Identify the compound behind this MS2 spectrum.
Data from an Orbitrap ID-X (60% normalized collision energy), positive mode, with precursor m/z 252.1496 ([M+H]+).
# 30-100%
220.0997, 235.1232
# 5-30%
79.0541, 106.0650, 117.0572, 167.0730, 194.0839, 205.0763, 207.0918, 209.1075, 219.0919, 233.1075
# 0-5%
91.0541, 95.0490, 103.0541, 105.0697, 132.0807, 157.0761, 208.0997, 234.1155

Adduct [M+H]+ -> M = 252.1496 - 1.0073 = 251.1423 Da
Filtering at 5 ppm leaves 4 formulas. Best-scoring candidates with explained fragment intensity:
C16H17N3 +0.3 ppm, 86%
C6H15F2N9 +1.9 ppm, 85%
C8H21N5O2S +2.9 ppm, 0%
C13H18FN3O -4.2 ppm, 17%
Of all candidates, C16H17N3 explains the product ions best (+0.3 ppm, RDBE 10).
Here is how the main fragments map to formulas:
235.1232 C16H15N2+, loss of ammonia (H3N)
220.0997 C15H12N2+, loss of CH6N
219.0919 C15H11N2+, loss of CH7N
209.1075 C14H13N2+, loss of C2H5N
207.0918 C14H11N2+, loss of C2H7N
205.0763 C14H9N2+, loss of C2H9N
194.0839 C13H10N2+, loss of C3H8N
79.0541 C6H7+, loss of C10H11N3
Interpreted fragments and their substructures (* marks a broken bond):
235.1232 *C(C)c1nc2cccc(C)c2n1-c1ccccc1
209.1075 *c1nc2cccc(C)c2n1-c1ccccc1
207.0918 *c1nc2cccc(C)c2n1-c1ccccc1
205.0763 *c1nc2cccc(C)c2n1-c1ccccc1
The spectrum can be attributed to (R)-1-(7-METHYL-1-PHENYL-1H-BENZO[D]IMIDAZOL-2-YL)ETHANAMINE, C16H17N3, Cc1cccc2nc(C(C)N)n(-c3ccccc3)c12.
